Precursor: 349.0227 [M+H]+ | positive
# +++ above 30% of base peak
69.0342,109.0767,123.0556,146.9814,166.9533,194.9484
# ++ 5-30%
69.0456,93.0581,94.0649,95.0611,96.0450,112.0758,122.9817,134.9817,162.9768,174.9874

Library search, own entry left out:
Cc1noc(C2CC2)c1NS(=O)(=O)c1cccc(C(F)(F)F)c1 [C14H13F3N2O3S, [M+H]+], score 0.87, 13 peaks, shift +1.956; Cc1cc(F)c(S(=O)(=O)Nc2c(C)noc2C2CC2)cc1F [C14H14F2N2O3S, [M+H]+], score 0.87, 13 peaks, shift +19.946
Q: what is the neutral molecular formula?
C13H11ClF2N2O3S
Which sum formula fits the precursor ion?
C13H12ClF2N2O3S+
Interpreted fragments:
194.9484 C6H2ClF2OS+; 166.9533 C5H2ClF2S+; 123.0556 C6H7N2O+
Calculate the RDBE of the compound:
8
Functional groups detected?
sulfonamide; benzene ring; aryl fluoride; aryl chloride
What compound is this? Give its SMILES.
Fc1c(F)ccc(Cl)c1S(=O)(=O)Nc1c(C)noc1C1CC1
What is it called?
6-chloro-N-(5-cyclopropyl-3-methyl-1,2-oxazol-4-yl)-2,3-difluorobenzene-1-sulfonamide
Instrument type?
Bruker timsTOF Pro 2
Which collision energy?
40 eV
CCS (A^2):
168.3
